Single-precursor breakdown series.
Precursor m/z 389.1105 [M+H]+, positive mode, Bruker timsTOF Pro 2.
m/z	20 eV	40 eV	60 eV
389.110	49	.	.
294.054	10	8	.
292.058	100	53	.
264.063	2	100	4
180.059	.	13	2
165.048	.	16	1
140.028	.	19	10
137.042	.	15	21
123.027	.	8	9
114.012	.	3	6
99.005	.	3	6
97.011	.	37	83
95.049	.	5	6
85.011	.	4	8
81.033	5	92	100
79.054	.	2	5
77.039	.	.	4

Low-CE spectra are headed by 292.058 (C13H14N3OS2+); high-CE spectra are headed by 81.033 (C5H5O+).
Proposed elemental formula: C18H20N4O2S2
Structure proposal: CC(Sc1nnc(Cc2cccs2)n1C1CC1)C(=O)NCc1ccco1
